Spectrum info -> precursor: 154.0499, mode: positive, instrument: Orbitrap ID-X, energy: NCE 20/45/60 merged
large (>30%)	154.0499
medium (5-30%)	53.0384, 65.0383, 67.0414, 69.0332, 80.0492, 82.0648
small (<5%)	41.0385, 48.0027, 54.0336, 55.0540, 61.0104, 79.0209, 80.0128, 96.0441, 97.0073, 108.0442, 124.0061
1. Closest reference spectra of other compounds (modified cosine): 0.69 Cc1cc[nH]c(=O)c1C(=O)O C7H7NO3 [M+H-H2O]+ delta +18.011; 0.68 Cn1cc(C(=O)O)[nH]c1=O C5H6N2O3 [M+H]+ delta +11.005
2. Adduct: [M+H]+
3. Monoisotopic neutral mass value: 153.0426
4. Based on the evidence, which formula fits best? C7H7NO3
5. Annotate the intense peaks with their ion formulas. 108.0442 C6H6NO+, 82.0648 C5H8N+, 80.0492 C5H6N+, 67.0414 C4H5N+, 54.0336 C3H4N+
6. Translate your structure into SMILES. OC(=O)c1ncc(C2CC2)o1
